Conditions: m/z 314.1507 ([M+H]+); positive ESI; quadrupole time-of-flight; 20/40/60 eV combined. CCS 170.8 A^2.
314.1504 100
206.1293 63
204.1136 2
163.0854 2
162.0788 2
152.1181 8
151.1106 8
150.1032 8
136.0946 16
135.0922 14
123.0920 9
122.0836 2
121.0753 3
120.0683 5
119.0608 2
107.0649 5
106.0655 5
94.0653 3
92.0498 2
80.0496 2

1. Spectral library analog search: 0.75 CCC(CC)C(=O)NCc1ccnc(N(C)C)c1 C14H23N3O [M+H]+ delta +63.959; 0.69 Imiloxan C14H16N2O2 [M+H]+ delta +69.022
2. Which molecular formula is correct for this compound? C17H19N3O3
3. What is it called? N-{[2-(dimethylamino)pyridin-4-yl]methyl}-2,3-dihydro-1,4-benzodioxine-2-carboxamide
4. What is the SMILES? CN(C)c1cc(CNC(=O)C2COc3ccccc3O2)ccn1
